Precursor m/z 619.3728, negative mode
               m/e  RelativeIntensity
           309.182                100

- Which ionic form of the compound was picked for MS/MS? [2M-H]-
- what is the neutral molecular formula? C16H26N2O4
- Ion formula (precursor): C32H51N4O8-
- Which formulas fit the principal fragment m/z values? 309.182 C16H25N2O4-
- Instrument: Bruker timsTOF Pro 2
- Which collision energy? 40 eV
- Collision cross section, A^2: 241.5
